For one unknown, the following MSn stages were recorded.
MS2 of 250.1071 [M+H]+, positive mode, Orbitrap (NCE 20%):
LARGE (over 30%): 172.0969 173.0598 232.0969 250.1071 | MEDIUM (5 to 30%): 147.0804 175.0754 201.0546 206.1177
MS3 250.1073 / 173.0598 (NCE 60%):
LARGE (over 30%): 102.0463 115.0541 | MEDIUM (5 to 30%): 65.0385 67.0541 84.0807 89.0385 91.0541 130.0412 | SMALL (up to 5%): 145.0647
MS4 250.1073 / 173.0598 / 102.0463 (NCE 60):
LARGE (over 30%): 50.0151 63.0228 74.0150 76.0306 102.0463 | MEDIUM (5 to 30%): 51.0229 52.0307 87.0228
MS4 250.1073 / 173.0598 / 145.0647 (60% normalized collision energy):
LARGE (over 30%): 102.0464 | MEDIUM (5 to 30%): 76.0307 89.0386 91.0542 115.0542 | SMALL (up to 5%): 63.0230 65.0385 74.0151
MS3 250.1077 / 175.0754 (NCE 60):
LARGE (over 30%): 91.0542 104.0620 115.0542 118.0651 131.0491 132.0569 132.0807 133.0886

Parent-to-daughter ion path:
C13H16NO4+, minus C2H7NO2 gives C11H9O2+, minus C3H3O2 gives C8H6+
C13H16NO4+, minus C2H7NO2 gives C11H9O2+, minus CO gives C10H9O+
C13H16NO4+, minus C2H5NO2 gives C11H11O2+
formula: C13H15NO4
smiles: COc1cccc(C2C(C(=O)O)CC(=O)N2C)c1
